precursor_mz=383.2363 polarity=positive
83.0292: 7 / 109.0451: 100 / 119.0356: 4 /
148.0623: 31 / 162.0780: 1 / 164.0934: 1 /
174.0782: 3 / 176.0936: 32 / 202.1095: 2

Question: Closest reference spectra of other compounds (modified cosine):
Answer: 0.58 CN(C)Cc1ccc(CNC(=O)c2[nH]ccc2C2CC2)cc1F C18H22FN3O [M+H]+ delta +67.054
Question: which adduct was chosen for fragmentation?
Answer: [M+H]+
Question: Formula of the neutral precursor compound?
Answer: C21H27FN6
Question: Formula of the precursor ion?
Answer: C21H28FN6+
Question: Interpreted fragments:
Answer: 176.0936 C8H10N5+, 174.0782 C8H8N5+, 148.0623 C6H6N5+, 119.0356 C5H3N4+, 109.0451 C7H6F+
Question: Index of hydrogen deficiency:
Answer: 11
Question: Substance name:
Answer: 1-{1-tert-butyl-1H-pyrazolo[3,4-d]pyrimidin-4-yl}-4-[(4-fluorophenyl)methyl]-1,4-diazepane
Question: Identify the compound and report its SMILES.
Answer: CC(C)(C)n1ncc2c(N3CCCN(Cc4ccc(F)cc4)CC3)ncnc21
Question: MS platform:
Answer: Bruker timsTOF Pro 2
Question: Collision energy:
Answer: 60 eV
Question: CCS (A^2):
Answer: 191.2
